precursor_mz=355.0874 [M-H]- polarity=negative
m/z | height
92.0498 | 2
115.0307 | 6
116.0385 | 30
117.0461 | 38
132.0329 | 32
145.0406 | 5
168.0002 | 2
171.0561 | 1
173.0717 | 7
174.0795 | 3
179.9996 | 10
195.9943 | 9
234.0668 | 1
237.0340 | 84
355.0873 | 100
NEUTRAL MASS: 356.0943
FORMULA: C17H16N4O3S
FRAGMENTS: 237.0340 C10H9N2O3S-, 179.9996 C7H4N2O2S-, 132.0329 C7H4N2O-, 117.0461 C7H5N2-, 116.0385 C7H4N2-
SMILES: C=CCNC(=O)c1ccccc1NS(=O)(=O)c1c[nH]c2ncccc12
INSTRUMENT: Bruker timsTOF Pro 2
COLLISION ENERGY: stepped 20/40/60 eV
CCS: 178.4
